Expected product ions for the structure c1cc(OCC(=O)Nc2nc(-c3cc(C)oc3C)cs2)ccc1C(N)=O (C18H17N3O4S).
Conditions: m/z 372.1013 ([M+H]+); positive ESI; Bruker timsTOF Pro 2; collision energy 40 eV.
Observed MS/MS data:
tall [30-100%]: 207.059 [C10H11N2OS+] / 194.051 [C9H10N2OS+] / 235.054 [C11H11N2O2S+] / 165.048 [C8H9N2S+]
medium [5-30%]: 164.041 [C8H8N2S+] / 153.043
